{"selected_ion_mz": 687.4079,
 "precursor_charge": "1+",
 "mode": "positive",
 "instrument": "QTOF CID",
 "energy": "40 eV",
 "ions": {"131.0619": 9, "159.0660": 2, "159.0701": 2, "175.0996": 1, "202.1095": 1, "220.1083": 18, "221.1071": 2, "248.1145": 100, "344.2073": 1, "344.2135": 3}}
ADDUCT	[2M+H]+
NEUTRAL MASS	343.2008
FORMULA	C18H25N5O2
PRECURSOR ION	C36H51N10O4+
FRAGMENTS	248.1145 C11H14N5O2+
SMILES	C(NC(=O)C(C)OC1CCCCCC1)c1ccc(-c2nnn[nH]2)cc1
